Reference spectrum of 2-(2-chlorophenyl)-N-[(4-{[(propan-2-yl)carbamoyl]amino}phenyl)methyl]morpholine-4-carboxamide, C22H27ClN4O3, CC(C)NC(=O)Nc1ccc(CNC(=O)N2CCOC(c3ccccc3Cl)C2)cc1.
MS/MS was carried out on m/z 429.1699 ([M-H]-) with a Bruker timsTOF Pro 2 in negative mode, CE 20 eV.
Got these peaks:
s (>30%):
429.171, 196.054
m (5-30%):
239.060, 232.110, 101.072, 153.011, 189.104
w (<5%):
239.067, 104.050
CCS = 214.3
